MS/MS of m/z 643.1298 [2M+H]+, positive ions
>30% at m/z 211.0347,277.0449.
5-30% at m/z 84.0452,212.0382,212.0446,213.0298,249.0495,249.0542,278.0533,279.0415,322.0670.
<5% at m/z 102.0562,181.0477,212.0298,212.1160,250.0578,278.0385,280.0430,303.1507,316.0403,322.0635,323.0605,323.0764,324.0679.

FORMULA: C14H15N3O2S2
FRAGMENTS: 211.0347 C9H11N2S2+, 84.0452 C4H6NO+
RDBE: 9
GROUPS: amide, lactam, thiophene, thiazole
SMILES: Cc1ccc(-c2nc(NC(=O)C3CCC(=O)N3)sc2C)s1
INSTRUMENT: Bruker timsTOF Pro 2
COLLISION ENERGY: 60 eV
CCS: 249.0
